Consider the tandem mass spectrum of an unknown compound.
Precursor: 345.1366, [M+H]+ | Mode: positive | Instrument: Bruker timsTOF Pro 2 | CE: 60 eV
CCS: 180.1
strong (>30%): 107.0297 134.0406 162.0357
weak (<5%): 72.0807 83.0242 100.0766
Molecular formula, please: C17H17FN4O3. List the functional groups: amide, benzene ring, indole, morpholine, aryl fluoride. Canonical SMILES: [nH]1c(C(=O)N2CC(C)OC(c3nc(C)no3)C2)cc2c(F)cccc12.
